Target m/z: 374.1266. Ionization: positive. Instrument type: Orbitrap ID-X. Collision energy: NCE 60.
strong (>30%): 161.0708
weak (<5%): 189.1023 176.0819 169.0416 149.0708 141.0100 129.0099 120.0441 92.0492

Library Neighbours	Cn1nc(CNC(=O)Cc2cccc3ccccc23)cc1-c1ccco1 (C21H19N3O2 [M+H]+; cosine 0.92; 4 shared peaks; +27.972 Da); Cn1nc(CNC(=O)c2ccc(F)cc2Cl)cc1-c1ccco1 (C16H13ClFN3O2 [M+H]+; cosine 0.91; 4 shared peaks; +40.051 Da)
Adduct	[M+H]+
Neutral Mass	373.1193
Formula	C19H20ClN3O3
Precursor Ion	C19H21ClN3O3+
Smiles	Cn1nc(CNC(=O)C(C)(C)Oc2ccc(Cl)cc2)cc1-c1ccco1
